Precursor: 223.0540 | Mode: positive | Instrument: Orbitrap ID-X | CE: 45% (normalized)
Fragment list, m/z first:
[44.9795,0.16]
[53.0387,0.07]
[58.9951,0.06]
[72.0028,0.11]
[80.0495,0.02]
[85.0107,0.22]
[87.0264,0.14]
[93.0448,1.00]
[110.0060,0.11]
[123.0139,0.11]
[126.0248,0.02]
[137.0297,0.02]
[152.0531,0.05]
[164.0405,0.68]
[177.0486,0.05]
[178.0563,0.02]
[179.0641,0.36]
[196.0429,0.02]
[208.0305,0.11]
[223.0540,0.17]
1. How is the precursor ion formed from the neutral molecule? [M+H]+
2. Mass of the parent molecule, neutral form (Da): 222.0463
3. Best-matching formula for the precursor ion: C10H11N2O2S+
4. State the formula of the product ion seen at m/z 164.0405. C8H8N2S+
5. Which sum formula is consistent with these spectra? C10H10N2O2S
6. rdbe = 7
7. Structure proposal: CCc1nc(-n2cccc2)sc1C(=O)O
